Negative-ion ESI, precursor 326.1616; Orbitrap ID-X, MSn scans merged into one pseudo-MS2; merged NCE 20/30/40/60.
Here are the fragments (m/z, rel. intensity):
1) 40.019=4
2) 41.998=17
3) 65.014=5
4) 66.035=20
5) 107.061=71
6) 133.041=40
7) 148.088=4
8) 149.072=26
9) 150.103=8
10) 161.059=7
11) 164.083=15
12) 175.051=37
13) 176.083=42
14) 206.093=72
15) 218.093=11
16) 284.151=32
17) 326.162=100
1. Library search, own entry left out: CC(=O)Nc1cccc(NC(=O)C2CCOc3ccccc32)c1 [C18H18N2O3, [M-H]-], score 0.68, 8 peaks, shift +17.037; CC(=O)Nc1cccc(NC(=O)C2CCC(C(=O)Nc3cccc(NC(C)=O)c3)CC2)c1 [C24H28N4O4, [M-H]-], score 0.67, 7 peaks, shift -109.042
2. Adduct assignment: [M-H]-
3. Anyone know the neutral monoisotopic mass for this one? 327.1695
4. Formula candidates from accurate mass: C17H21N5O2 (-2.0 ppm), C16H25NO6 (+2.1 ppm), C9H23ClFN9O (-2.9 ppm), C10H26FN7S2 (+4.2 ppm); 15 CHNOPSFCl formulas within 5 ppm
5. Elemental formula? C17H21N5O2
6. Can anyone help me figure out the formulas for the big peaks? 284.151 C15H18N5O-, 206.093 C10H12N3O2-, 176.083 C9H10N3O-, 175.051 C9H7N2O2-, 149.072 C8H9N2O-, 133.041 C7H5N2O-, 107.061 C6H7N2-, 66.035 C4H4N-
7. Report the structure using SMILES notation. CC(=O)Nc1cccc(NC(=O)CN2Cc3cn[nH]c3C(C)C2)c1
